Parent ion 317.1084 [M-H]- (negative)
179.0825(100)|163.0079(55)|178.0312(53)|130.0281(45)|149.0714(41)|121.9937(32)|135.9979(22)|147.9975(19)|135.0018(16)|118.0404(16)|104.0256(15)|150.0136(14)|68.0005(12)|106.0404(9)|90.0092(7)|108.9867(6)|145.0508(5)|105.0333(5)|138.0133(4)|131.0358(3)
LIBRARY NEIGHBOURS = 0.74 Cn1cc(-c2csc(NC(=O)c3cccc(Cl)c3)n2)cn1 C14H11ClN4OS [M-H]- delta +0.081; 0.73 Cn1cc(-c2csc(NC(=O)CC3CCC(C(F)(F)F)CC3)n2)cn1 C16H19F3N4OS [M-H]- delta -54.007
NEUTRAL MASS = 318.1150
CANDIDATE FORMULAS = C15H18N4O2S (+2.0 ppm), C14H20ClF5 (-5.3 ppm), C22H19Cl (-5.8 ppm), C13H17F3N4S (+9.7 ppm); 58 CHNOPSFCl formulas within 10 ppm
FORMULA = C15H18N4O2S
PRECURSOR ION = C15H17N4O2S-
SMILES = Cn1cc(-c2csc(NC(=O)C3CC34CCOCC4)n2)cn1
INSTRUMENT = Bruker timsTOF Pro 2
COLLISION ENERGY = 60 eV
CCS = 183.2
